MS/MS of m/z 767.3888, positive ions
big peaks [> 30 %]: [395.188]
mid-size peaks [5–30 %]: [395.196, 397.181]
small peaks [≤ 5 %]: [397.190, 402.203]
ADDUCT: [2M+Na]+
FORMULA: C20H28N4OS
INSTRUMENT: Bruker timsTOF Pro 2
COLLISION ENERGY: 60 eV
CCS: 280.9
